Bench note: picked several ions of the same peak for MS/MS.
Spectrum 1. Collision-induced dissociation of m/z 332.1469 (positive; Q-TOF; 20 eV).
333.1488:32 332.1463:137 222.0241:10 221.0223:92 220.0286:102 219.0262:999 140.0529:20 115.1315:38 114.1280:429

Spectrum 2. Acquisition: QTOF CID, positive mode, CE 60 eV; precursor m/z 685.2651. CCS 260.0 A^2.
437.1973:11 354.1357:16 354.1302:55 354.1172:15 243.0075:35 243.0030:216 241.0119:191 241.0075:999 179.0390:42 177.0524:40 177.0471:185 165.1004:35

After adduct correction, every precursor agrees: 331.1396 from 332.1469 as [M+H]+, 331.1379 from 685.2651 as [2M+Na]+.
FORMULA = C14H25N3O2S2
FRAGMENTS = from the [2M+Na]+ precursor, 241.0075 C7H10N2NaO2S2+
SMILES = CCc1cnc(CCNS(=O)(=O)N2CC(C)CC(C)C2)s1
